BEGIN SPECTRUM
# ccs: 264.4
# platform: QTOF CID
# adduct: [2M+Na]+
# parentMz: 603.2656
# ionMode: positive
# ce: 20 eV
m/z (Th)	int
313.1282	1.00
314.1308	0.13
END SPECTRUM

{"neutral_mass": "290.1379", "formula": "C14H18N4O3", "rdbe": "8"}
